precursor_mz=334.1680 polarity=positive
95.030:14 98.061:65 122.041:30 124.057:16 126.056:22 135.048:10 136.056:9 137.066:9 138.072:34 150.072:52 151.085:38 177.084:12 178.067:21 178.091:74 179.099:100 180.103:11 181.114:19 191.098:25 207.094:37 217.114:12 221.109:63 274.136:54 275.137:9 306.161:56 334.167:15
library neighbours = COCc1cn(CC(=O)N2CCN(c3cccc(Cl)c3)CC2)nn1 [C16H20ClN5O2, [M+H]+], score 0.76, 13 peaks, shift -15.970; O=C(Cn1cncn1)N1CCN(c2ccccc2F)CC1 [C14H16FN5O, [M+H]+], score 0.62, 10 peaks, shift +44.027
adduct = [M+H]+
candidate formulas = C16H20FN5O2 (+1.9 ppm), C17H29Cl2NO (-5.7 ppm), C11H26F2N3O4P (-6.5 ppm); 37 CHNOPSFCl formulas within 10 ppm
formula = C16H20FN5O2
fragments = 221.109 C12H14FN2O+, 207.094 C11H12FN2O+, 179.099 C10H12FN2+, 178.091 C10H11FN2+, 150.072 C9H9FN+, 138.072 C8H9FN+, 122.041 C7H5FN+, 98.061 C5H8NO+
rdbe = 9
smiles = C1CN(C(=O)Cn2cc(COC)nn2)CCN1c1ccc(F)cc1
instrument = Bruker timsTOF Pro 2
collision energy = 20/40/60 eV combined
ccs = 176.0
